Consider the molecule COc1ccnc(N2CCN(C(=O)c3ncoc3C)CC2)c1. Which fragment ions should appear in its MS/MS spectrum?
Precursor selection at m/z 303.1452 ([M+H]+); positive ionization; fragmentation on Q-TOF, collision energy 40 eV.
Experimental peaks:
68.0141 30 "C3H2NO+"; 108.0449 68 "C6H6NO+"; 109.0402 299 "C5H5N2O+"; 110.0242 999 "C5H4NO2+"; 125.0717 30 "C6H9N2O+"; 136.0637 22 "C7H8N2O+";
149.0717 37 "C8H9N2O+"; 151.0872 648 "C8H11N2O+"; 153.0665 318 "C7H9N2O2+"; 177.1030 60 "C10H13N2O+"; 179.0822 36 "C9H11N2O2+"; 192.1139 24 "C10H14N3O+";
260.1040 47 "C13H14N3O3+"; 285.1353 33 "C15H17N4O2+"; 303.1463 37 "C15H19N4O3+"
Ion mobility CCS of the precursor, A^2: 167.7
